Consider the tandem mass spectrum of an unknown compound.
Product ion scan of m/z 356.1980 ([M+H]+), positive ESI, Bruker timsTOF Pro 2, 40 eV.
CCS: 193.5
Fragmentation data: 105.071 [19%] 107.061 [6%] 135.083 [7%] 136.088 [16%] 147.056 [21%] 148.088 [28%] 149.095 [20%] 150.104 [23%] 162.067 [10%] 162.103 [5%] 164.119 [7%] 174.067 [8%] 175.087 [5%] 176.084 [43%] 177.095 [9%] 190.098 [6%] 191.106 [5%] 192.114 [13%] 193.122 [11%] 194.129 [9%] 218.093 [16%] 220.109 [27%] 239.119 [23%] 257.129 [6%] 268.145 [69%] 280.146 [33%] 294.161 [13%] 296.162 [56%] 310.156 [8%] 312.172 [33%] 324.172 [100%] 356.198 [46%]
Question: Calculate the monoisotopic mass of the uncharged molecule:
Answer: 355.1896
Question: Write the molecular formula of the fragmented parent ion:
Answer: C20H26N3O3+
Question: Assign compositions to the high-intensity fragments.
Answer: 324.172 C19H22N3O2+, 268.145 C16H18N3O+, 176.084 C9H10N3O+
Question: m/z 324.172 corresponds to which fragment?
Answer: C19H22N3O2+
Question: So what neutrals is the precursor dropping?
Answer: CH4O (methanol) to 324.172; C4H8O2 (C4H8O2) to 268.145
Question: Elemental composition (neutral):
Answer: C20H25N3O3
Question: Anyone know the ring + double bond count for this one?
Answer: 10
Question: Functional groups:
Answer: amide; methoxy; aniline nitrogen; benzene ring; pyridine; morpholine
Question: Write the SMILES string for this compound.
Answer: COCc1cccc(CC(=O)Nc2ccc(N3CCOCC3)nc2C)c1
